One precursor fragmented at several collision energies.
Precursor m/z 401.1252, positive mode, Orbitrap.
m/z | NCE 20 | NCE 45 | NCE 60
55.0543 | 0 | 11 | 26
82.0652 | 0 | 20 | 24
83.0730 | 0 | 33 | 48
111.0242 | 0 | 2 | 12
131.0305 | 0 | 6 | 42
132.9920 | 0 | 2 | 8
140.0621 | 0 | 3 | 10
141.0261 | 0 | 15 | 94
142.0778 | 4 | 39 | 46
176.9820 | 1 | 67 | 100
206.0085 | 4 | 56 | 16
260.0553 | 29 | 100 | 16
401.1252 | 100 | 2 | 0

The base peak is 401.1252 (C17H20F3N4O2S+) when the collision energy is low and 176.9820 (C6H3F2O2S+) when it is high.
So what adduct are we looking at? [M+H]+. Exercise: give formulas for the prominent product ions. 260.0553 C11H12F2NO2S+, 206.0085 C7H6F2NO2S+, 176.9820 C6H3F2O2S+, 142.0778 C6H9FN3+, 140.0621 C6H7FN3+, 83.0730 C5H9N+, 82.0652 C5H8N+, 55.0543 C4H7+. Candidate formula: C17H19F3N4O2S. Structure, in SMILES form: Cc1ncnc(N(C)C2CCCN(S(=O)(=O)c3cc(F)cc(F)c3)C2)c1F.
